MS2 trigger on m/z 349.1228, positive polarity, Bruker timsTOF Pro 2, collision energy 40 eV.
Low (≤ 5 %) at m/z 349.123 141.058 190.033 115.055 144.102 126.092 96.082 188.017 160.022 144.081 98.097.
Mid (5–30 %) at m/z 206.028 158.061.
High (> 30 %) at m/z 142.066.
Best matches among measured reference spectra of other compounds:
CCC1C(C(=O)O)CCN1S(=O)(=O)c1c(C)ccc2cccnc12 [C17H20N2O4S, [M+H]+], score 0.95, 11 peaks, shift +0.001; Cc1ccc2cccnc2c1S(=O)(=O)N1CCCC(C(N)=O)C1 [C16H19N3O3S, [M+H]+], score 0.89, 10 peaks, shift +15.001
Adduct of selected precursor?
[M+H]+
Give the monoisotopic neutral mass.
348.1144
Possible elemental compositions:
C15H25O5PS (-1.5 ppm), C12H23F2O7P (+1.7 ppm), C17H20N2O4S (+3.3 ppm), C16H23Cl2FN2O (-4.7 ppm), C12H21ClN6O2S (+5.7 ppm); 93 CHNOPSFCl formulas within 10 ppm
Formula:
C17H20N2O4S
Fragment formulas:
206.028 C10H8NO2S+, 190.033 C10H8NOS+, 142.066 C10H8N+
Top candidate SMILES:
Cc1ccc2cccnc2c1S(=O)(=O)N1CCC(C(=O)O)C(C)C1
